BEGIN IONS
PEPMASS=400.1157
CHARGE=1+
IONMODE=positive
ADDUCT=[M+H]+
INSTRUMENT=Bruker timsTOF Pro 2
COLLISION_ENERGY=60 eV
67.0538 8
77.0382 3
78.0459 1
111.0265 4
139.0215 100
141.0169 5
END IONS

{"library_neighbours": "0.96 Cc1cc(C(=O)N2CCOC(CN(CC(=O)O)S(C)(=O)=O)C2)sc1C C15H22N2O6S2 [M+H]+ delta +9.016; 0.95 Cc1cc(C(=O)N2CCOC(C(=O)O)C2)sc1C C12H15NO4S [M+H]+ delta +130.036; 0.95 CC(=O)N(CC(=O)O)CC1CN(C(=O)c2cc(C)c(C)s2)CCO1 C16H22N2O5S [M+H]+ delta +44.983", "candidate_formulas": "C28H17NS (+0.6 ppm), C20H21N3O2S2 (+2.3 ppm), C13H22ClF4NO6 (+3.1 ppm), C11H24F2NO10P (-5.4 ppm), C9H25Cl2FN7O3P (-8.4 ppm); 168 CHNOPSFCl formulas within 10 ppm", "formula": "C20H21N3O2S2", "precursor_ion": "C20H22N3O2S2+", "fragments": "139.0215 C7H7OS+, 111.0265 C6H7S+", "rdbe": "12", "smiles": "CC(=O)NC(C)c1ccc(-c2csc(NC(=O)c3cc(C)c(C)s3)n2)cc1", "name": "N-{4-[4-(1-acetamidoethyl)phenyl]-1,3-thiazol-2-yl}-4,5-dimethylthiophene-2-carboxamide"}
